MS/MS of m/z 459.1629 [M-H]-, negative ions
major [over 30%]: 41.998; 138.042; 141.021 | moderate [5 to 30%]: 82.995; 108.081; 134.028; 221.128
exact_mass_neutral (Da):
460.1700
MolecularFormula:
C23H29ClN4O2S
Report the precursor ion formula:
C23H28ClN4O2S-
For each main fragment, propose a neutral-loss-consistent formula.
41.998 CNO-
What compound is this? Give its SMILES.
Cc1ncc(Cl)cc1NCc1ccc(C(=O)NC(CC2CCCC2)C(=O)NC2CC2)s1
Which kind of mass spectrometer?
Orbitrap ID-X
Energy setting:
NCE 60
